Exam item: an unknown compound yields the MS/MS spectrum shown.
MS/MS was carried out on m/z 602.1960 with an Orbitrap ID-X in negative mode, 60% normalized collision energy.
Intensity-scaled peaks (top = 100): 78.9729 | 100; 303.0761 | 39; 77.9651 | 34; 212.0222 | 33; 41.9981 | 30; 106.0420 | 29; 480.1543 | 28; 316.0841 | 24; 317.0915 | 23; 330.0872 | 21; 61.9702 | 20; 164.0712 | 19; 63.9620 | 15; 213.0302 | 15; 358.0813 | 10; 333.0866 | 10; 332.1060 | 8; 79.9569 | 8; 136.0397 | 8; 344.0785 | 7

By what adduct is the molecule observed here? [M-H]-. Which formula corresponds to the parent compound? C32H33N3O7S. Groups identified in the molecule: amide, lactam, methoxy, sulfonamide, benzene ring, pyridine. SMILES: CCOc1c2c(c(OCC)c3ncccc13)CN(c1ccc(CS(=O)(=O)NC(=O)Cc3ccccc3OC)cc1C)C2=O.
